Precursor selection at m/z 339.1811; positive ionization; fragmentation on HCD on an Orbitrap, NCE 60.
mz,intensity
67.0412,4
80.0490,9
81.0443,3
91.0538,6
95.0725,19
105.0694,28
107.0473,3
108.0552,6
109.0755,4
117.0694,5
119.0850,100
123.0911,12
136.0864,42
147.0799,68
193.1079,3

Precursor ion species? [M+H]+. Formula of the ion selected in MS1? C19H23N4O2+. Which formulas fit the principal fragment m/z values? 147.0799 C10H11O+, 136.0864 C7H10N3+, 119.0850 C9H11+. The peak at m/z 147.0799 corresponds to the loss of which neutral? C9H12N4O. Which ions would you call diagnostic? 91.0538 = benzyl/tropylium. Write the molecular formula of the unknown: C19H22N4O2. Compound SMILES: c1ccc(CCC(=O)NCc2nc(-c3cccn3CC)no2)cc1C.
